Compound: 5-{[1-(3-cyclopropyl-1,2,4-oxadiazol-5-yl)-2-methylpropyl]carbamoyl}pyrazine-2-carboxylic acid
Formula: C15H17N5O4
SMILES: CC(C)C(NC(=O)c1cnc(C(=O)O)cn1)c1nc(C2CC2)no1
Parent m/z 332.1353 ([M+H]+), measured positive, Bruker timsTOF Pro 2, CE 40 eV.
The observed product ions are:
strong (>30%): 109.0403 [C5H5N2O+] 123.0195 [C5H3N2O2+] 160.0876 [C9H10N3+] 178.0983 [C9H12N3O+] 204.0774 [C10H10N3O2+]
medium (5-30%): 79.0296 [C4H3N2+] 81.0455 [C4H5N2+] 95.0246 [C4H3N2O+] 106.0656 107.0246 [C5H3N2O+] 119.0612 [C7H7N2+] 120.0690 [C7H8N2+] 133.0766 [C8H9N2+] 136.0513 [C6H6N3O+] 149.0712 [C8H9N2O+] 150.0304 [C6H4N3O2+] 150.1035 [C8H12N3+] 151.0144 [C6H3N2O3+] 168.0414 [C6H6N3O3+] 222.0879 [C10H12N3O3+]
